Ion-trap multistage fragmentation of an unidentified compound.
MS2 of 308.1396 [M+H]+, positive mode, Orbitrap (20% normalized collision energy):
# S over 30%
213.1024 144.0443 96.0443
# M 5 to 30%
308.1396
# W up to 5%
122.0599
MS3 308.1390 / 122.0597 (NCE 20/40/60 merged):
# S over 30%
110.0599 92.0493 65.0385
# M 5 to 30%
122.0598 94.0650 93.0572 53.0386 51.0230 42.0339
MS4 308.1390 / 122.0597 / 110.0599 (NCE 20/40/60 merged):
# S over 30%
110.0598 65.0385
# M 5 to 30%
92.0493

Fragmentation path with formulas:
C18H18N3O2+, minus C11H10N2O gives C7H8NO+, minus C gives C6H8NO+
- Chemical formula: C18H17N3O2
- Tentative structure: O=C(c1cc2ccccn2c1)N1CCC(Oc2ccncc2)C1
